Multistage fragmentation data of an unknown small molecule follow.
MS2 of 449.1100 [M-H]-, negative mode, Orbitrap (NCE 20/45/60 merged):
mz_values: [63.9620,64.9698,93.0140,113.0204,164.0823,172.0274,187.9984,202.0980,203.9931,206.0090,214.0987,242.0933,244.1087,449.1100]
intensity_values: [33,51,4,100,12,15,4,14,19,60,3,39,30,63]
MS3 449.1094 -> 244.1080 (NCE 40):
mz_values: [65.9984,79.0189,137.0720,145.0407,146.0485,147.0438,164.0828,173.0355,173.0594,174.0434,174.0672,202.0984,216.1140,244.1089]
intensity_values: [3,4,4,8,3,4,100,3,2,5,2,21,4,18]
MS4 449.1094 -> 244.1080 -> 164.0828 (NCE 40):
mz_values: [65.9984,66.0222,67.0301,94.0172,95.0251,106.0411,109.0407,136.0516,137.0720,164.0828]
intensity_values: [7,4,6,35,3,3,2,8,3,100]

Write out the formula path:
C20H19F2N4O4S- -(C7H5F2NO2S)-> C13H14N3O2- -(C5H4O)-> C8H10N3O-
Assigned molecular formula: C20H20F2N4O4S. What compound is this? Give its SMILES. Cc1oc(-c2[nH]ncc2C(=O)N2CCCC2)cc1S(=O)(=O)NCc1cc(F)ccc1F. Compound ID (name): N-[(2,5-DIFLUOROPHENYL)METHYL]-2-METHYL-5-[4-(PYRROLIDINE-1-CARBONYL)-1H-PYRAZOL-5-YL]FURAN-3-SULFONAMIDE.
